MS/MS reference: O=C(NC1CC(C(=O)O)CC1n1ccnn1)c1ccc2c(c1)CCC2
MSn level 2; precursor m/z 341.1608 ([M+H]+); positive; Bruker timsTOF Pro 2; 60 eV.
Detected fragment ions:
strong (>30%): 91.0549 115.0547 117.0703 145.0661
CCS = 180.3
